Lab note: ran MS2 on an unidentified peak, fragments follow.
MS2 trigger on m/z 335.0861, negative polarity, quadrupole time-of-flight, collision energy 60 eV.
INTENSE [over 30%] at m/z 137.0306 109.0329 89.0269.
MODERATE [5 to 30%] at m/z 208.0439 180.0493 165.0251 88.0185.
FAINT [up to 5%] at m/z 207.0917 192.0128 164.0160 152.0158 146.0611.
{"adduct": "[M-H]-", "formula": "C16H17FN2O3S", "groups": "amide, aniline nitrogen, sulfonamide, benzene ring, aryl fluoride", "smiles": "CC(=O)Nc1cc(C)c(S(=O)(=O)Nc2ccccc2F)c(C)c1"}
